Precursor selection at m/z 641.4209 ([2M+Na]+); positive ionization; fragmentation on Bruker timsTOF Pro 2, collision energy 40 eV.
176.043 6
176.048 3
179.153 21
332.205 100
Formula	C15H27N5O2
Fragments	179.153 C9H20N2Na+
Smiles	COc1cc(NC(=O)NCC2CCN(C(C)(C)C)C2)nn1C
